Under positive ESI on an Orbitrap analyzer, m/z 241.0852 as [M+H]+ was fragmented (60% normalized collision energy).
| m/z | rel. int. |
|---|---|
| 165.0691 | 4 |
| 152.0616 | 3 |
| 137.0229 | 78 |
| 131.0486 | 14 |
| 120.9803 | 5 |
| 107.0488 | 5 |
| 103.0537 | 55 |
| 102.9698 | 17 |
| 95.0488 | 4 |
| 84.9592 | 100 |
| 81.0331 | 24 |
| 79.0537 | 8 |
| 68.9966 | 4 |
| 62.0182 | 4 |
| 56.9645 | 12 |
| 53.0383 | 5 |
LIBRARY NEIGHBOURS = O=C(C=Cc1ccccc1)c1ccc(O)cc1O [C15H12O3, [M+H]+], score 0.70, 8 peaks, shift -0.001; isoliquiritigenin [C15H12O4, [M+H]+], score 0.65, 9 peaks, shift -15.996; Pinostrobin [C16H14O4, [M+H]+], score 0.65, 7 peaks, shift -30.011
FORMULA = C15H12O3
FRAGMENTS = 137.0229 C7H5O3+, 131.0486 C9H7O+, 103.0537 C8H7+, 81.0331 C5H5O+, 79.0537 C6H7+
RDBE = 10
NP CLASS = Shikimates and Phenylpropanoids; Flavonoids
SMILES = c1cc(O)cc2c1C(=O)CC(c1ccccc1)O2
NAME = 7-hydroxyflavanone
REPORTED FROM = Virola surinamensis, Zuccagnia punctata, Muntingia calabura and 2 more
